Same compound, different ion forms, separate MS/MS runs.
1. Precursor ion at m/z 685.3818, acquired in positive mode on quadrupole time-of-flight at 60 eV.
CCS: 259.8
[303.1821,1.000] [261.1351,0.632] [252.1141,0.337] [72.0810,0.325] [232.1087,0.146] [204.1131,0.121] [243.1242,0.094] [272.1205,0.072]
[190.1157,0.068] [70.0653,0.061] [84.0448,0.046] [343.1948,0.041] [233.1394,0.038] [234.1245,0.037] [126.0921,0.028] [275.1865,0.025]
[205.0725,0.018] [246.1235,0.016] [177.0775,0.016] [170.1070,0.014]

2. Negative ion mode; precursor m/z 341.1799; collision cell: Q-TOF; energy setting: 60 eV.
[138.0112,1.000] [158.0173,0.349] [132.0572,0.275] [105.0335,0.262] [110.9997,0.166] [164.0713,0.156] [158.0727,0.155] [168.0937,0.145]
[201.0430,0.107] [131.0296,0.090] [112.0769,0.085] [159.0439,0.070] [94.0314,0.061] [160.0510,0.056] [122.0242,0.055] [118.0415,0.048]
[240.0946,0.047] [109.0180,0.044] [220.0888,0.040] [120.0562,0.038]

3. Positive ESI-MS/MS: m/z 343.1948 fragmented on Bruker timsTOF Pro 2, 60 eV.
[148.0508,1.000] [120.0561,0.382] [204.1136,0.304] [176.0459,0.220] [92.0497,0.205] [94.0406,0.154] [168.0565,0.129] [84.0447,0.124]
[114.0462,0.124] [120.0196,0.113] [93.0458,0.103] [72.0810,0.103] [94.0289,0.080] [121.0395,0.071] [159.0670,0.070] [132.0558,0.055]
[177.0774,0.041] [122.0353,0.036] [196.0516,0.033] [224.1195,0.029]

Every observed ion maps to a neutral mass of 342.1873 from 685.3818 as [2M+H]+; 342.1872 from 341.1799 as [M-H]-; 342.1875 from 343.1948 as [M+H]+.
Give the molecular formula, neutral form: C16H24F2N4O2
What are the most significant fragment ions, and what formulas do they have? from the [M-H]- precursor, 168.0937 C8H11FN3-, 158.0727 C9H8N3-, 158.0173 C5H2F2N3O-, 138.0112 C5HFN3O-, 112.0769 C6H10NO-
Annotated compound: N-[3-(difluoromethyl)-1-(2-methylpropyl)-1H-pyrazol-4-yl]-5-oxo-1-(propan-2-yl)pyrrolidine-3-carboxamide
What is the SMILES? CC(C)Cn1cc(NC(=O)C2CC(=O)N(C(C)C)C2)c(C(F)F)n1
